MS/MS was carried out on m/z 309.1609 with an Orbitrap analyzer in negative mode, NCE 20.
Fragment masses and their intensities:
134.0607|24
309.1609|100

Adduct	[M-H]-
Formula	C19H22N2O2
Smiles	Cc1ccccc1C(=O)NCC(C)NC(=O)c1ccccc1C
Name	2-methyl-N-{1-methyl-2-[(2-methylbenzoyl)amino]ethyl}benzamide
